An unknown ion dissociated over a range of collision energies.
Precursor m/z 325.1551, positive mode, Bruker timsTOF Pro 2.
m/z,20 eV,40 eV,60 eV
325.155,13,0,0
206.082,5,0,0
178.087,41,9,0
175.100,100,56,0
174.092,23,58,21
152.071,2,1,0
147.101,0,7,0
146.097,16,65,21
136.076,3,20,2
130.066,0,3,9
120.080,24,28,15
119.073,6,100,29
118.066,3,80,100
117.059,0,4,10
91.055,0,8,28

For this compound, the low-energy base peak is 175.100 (C11H13NO+) and the high-energy base peak is 118.066 (C8H8N+).
Which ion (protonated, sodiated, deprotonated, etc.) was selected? [M+H]+
Anyone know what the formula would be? C19H20N2O3
Write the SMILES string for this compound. CC(=O)Nc1ccc(OC(C)C(=O)N2CCc3ccccc32)cc1
